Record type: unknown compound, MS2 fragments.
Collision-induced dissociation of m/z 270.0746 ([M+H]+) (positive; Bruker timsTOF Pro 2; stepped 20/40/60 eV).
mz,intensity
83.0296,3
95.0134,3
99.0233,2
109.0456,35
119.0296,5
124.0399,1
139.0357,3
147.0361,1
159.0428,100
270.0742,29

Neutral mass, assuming [M+H]+: 270.0746 - 1.0073 = 269.0673 Da.
32 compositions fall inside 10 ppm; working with C13H10F3NO2 (+3.6 ppm; RDBE 8).
Fragment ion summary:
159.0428 C8H6F3+, loss of C5H5NO2
139.0357 C8H5F2+, loss of C5H6FNO2
119.0296 C8H4F+, loss of C5H7F2NO2
95.0134 C5H3O2+, loss of C8H8F3N
Which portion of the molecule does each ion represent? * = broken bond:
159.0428 *Cc1ccc(C(F)(F)F)cc1
95.0134 *C(=O)c1ccco1
So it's O=C(NCc1ccc(C(F)(F)F)cc1)c1ccco1, which fits C13H10F3NO2.
